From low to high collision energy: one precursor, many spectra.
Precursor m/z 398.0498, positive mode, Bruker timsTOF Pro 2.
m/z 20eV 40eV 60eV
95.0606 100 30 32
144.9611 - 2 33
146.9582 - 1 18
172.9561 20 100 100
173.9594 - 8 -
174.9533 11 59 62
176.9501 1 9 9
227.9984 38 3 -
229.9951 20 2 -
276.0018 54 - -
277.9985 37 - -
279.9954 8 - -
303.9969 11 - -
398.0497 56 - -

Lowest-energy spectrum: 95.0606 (C5H7N2+) on top. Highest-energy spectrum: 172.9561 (C7H3Cl2O+) on top.
Ionization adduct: [M+H]+. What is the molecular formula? C17H17Cl2N3O2S. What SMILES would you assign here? CSCCC(NC(=O)c1ccc(Cl)cc1Cl)C(=O)Nc1cccnc1. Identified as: 2-[(2,4-dichlorophenyl)formamido]-4-(methylsulfanyl)-N-(pyridin-3-yl)butanamide.
